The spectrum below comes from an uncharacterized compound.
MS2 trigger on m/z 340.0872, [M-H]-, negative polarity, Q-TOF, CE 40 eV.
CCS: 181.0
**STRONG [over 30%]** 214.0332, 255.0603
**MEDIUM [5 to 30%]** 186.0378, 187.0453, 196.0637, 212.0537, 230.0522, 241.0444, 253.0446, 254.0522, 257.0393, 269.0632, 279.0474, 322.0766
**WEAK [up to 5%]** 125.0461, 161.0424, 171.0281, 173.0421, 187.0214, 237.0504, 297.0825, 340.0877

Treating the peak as [M-H]- leaves a neutral of 340.0872 + 1.0073 = 341.0945 Da.
formula_candidates=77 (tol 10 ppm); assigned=C16H15N5O2S; error=-0.5 ppm; rdbe=12
Formulas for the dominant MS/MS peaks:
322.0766 C16H12N5OS-, loss of water (H2O)
297.0825 C15H13N4OS-, loss of isocyanic acid (CHNO)
279.0474 C15H9N3OS-, loss of CH5N2O
257.0393 C13H9N2O2S-, loss of C3H5N3
241.0444 C13H9N2OS-, loss of C3H5N3O
230.0522 C10H8N5S-, loss of C6H6O2
214.0332 C12H8NOS-, loss of C4H6N4O
187.0453 C11H9NS-, loss of C5H5N4O2
186.0378 C11H8NS-, loss of C5H6N4O2
Portions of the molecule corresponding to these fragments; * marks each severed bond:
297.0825 *c1c(NC(=O)c2cnnn2C)sc(C)c1-c1ccccc1
257.0393 *C(=O)Nc1sc(C)c(-c2ccccc2)c1C(N)=O
214.0332 *c1sc(C)c(-c2ccccc2)c1C(N)=O
187.0453 *Nc1sc(C)c(-c2ccccc2)c1*
Candidate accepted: Cc1sc(NC(=O)c2cnnn2C)c(C(N)=O)c1-c1ccccc1, C16H15N5O2S.
